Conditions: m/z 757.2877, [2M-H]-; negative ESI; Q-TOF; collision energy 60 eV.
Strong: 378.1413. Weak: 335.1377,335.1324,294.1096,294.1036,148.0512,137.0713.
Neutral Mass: 379.1467
Formula: C20H21N5OS
Precursor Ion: C40H41N10O2S2-
Fragments: 148.0512 C7H6N3O-
Groups: thiophene, pyrimidine
Smiles: C1CCCc2sc3nc(C4CC4)nc(N4Cc5nc(C)nc(O)c5C4)c3c21
